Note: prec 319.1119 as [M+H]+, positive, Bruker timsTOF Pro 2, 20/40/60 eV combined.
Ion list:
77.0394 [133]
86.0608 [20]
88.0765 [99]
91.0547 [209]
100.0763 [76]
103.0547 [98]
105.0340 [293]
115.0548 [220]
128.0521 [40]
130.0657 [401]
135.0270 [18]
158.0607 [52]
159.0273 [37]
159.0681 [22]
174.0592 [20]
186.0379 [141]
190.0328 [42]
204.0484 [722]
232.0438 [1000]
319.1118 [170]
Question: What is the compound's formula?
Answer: C16H18N2O3S
Question: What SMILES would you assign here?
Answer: C1CN(C(=O)CSCc2cc(-c3ccccc3)on2)CCO1
Question: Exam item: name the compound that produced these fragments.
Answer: 1-(morpholin-4-yl)-2-{[(5-phenyl-1,2-oxazol-3-yl)methyl]sulfanyl}ethan-1-one
